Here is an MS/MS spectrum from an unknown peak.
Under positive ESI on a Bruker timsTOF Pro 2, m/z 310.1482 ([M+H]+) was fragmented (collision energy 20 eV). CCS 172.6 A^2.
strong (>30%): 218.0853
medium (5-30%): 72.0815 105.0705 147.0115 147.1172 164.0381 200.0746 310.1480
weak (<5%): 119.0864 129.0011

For [M+H]+ the neutral molecule weighs 310.1482 - 1.0073 = 309.1409.
Of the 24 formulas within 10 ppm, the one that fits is C16H23NO3S (+3.4 ppm, RDBE 6).
Fragment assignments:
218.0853 C9H16NO3S+, loss of C7H8
164.0381 C5H10NO3S+, loss of C11H14
147.1172 C11H15+, loss of C5H9NO3S
147.0115 C5H7O3S+, loss of C11H17N
72.0815 C4H10N+, loss of C12H14O3S
Bond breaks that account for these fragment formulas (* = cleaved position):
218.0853 *C(C)(C)CNC(=O)C1CCS(=O)(=O)C1
164.0381 *NC(=O)C1CCS(=O)(=O)C1
147.1172 *CC(C)(C)c1ccccc1C
147.0115 *C(=O)C1CCS(=O)(=O)C1
Identified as Cc1ccccc1C(C)(C)CNC(=O)C1CCS(=O)(=O)C1 (molecular formula C16H23NO3S).
